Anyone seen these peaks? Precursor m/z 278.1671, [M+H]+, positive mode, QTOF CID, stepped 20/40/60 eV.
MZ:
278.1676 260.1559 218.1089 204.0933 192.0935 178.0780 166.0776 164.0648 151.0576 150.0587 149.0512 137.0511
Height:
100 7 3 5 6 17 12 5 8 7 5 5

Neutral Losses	H2O (water) to 260.1559
Formula	C15H20FN3O
Smiles	Cn1c(N2CCCCC(CO)C2)nc2c(F)cccc21
